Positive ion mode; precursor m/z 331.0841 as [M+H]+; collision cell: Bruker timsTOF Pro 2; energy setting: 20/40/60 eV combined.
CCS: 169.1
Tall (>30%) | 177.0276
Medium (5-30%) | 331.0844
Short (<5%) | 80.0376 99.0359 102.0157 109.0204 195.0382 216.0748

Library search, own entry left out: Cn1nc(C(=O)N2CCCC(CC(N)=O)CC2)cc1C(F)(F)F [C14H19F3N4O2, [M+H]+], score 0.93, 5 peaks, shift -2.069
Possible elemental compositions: C13H13F3N4OS (+1.8 ppm), C9H15N8O2PS (-2.4 ppm), C11H19FO8S (-5.0 ppm), C13H8F2N8O (-6.3 ppm), C13H11ClN8O (+7.2 ppm); 84 CHNOPSFCl formulas within 10 ppm
Neutral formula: C13H13F3N4OS
Candidate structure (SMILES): Cc1csc(N(C(=O)c2cc(C(F)(F)F)n(C)n2)C2CC2)n1
